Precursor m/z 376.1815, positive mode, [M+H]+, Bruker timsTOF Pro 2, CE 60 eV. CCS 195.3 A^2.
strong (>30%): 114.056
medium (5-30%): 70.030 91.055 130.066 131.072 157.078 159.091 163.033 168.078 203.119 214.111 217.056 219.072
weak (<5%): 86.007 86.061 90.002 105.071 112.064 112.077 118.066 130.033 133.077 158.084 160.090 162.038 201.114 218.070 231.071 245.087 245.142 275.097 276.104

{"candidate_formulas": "C14H25N5O7 (-3.1 ppm), C18H31ClNO3P (+3.2 ppm), C18H25N5O2S (+3.5 ppm), C17H30Cl2F3N (+9.3 ppm); 71 CHNOPSFCl formulas within 10 ppm", "formula": "C18H25N5O2S", "smiles": "Cc1ccccc1-n1c(SCC(=O)NC(C)C)nnc1N1CCOCC1"}
